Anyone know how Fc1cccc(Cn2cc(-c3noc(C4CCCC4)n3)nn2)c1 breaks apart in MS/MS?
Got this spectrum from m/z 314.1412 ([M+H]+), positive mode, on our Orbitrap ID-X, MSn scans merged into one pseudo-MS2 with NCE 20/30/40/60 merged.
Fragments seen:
strong (>30%): 83.0290 109.0445 314.1408
medium (5-30%): 57.0134 63.0228 69.0696 163.0664 190.0774
weak (<5%): 59.0291 89.0384 97.0645 145.0758
